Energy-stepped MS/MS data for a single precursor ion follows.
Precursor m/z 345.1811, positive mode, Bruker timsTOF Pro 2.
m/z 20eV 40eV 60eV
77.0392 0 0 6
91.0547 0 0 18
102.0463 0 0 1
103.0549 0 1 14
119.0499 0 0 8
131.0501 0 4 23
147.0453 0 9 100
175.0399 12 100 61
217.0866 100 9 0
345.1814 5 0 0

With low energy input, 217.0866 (C13H13O3+) is the prominent product ion; with high energy input, 147.0453 (C9H7O2+) is.
By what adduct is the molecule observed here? [M+H]+. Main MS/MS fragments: 217.0866 C13H13O3+, 175.0399 C10H7O3+, 147.0453 C9H7O2+, 131.0501 C9H7O+, 103.0549 C8H7+, 91.0547 C7H7+. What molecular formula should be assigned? C19H24N2O4. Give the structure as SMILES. CCCOc1ccc2c(c1)OCC(C(=O)N1CCCC(C(N)=O)C1)=C2. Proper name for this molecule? 1-(7-propoxy-2H-chromene-3-carbonyl)piperidine-3-carboxamide.
